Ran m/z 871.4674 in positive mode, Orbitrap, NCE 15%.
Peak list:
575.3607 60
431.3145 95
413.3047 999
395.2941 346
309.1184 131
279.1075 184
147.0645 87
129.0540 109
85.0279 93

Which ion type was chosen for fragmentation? [M+H]+
Give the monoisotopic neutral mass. 870.4613
Major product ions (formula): 431.3145 C27H43O4+, 413.3047 C27H41O3+, 395.2941 C27H39O2+, 129.0540 C6H9O3+, 85.0279 C4H5O2+
The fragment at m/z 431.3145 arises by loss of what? C17H28O13
Which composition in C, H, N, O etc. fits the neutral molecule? C44H70O17
What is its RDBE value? 10
Q: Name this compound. 17-Hydroxy sprengerinin C
Resolved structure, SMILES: CC1CCC2(OC1)OC1CC3C4CC=C5CC(OC6OC(CO)C(OC7OCC(O)C(O)C7O)C(O)C6OC6OC(C)C(O)C(O)C6O)CCC5(C)C4CCC3(C)C1(O)C2C
